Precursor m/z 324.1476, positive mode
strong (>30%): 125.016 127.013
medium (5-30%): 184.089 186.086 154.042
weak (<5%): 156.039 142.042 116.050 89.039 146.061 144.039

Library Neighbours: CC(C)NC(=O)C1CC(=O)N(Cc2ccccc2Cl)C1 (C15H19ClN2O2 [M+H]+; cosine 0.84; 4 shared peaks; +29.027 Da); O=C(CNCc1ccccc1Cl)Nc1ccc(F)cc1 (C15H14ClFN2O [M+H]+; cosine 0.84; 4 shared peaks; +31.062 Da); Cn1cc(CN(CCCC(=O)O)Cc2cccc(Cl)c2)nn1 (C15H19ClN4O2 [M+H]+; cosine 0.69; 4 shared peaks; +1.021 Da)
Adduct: [M+H]+
Candidate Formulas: C16H22ClN3O2 (+0.8 ppm), C12H23FN3O4P (-2.2 ppm), C11H22ClF4N3O (+4.9 ppm); 35 CHNOPSFCl formulas within 10 ppm
Formula: C16H22ClN3O2
Diagnostic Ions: 125.016 = chlorobenzyl
Rdbe: 7
Smiles: CC(C)N(Cc1cccc(Cl)c1)C(=O)CNC(=O)NC1CC1
Instrument: Bruker timsTOF Pro 2
Collision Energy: 40 eV
Ccs: 174.8
